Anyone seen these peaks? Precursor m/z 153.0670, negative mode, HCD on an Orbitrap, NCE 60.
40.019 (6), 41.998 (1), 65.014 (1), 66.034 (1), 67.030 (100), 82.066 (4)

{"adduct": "[M-H]-", "neutral_mass": "154.0742", "formula": "C7H10N2O2", "fragments": "67.030 C3H3N2-", "name": "1-isopropyl-1h-pyrazole-5-carboxylic acid", "smiles": "CC(C)n1nccc1C(=O)O"}
